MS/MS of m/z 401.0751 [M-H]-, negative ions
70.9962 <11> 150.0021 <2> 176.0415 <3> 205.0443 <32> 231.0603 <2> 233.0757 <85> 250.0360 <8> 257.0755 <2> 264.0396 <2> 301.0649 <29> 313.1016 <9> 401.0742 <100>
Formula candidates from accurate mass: C26H14N2OS (-0.8 ppm), C18H18N4O3S2 (+0.9 ppm), C10H15Cl2F3N10 (+3.3 ppm), C13H18F3N2O7P (+5.0 ppm); 231 CHNOPSFCl formulas within 10 ppm
Deduce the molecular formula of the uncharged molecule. C18H18N4O3S2
Q: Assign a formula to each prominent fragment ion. 301.0649 C15H13N2O3S-; 233.0757 C12H13N2OS-; 205.0443 C10H9N2OS-; 176.0415 C9H8N2S-
DBE: 12
Connectivity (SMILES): Cc1nnsc1C(=O)Nc1sc2c(c1C(=O)NCc1ccco1)CCCC2
Instrument: Bruker timsTOF Pro 2
Energy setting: stepped 20/40/60 eV
CCS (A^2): 194.1
